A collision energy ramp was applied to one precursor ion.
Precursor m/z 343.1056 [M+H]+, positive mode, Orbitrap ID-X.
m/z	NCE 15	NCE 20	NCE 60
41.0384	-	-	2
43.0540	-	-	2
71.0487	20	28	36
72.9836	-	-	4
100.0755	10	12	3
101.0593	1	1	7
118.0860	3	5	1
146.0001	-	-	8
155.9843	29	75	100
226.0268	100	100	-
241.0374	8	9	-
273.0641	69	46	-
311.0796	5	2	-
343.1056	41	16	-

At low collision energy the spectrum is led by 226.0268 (C10H9ClNO3+); at high energy, 155.9843 (C6H3ClNO2+) takes over.
{"fragments": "273.0641 C11H14ClN2O4+; 226.0268 C10H9ClNO3+; 155.9843 C6H3ClNO2+; 100.0755 C5H10NO+; 71.0487 C4H7O+", "formula": "C15H19ClN2O5", "smiles": "COC(=O)CCCNC(=O)c1cnc(OC2CCOC2)c(Cl)c1"}
